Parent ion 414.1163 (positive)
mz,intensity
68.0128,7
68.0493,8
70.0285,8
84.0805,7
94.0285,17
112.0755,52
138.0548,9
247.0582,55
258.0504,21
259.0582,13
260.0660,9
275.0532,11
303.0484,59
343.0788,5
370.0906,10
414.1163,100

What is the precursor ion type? [M+H]+
Neutral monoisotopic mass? 413.1086
Candidate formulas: C25H19NO3S (+1.1 ppm), C15H28NO6PS2 (-1.3 ppm), C13H24Cl2F3N3O4 (-1.4 ppm); 96 CHNOPSFCl formulas within 5 ppm
Which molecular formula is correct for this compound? C25H19NO3S
Give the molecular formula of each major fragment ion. 370.0906 C23H16NO2S+; 70.0285 C3H4NO+; 68.0493 C4H6N+
Structure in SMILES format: O=c1cc(N2CCOCC2)oc2c(-c3cccc4c3sc3ccccc34)cccc12
Instrument: Orbitrap ID-X
Energy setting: merged NCE 20/60
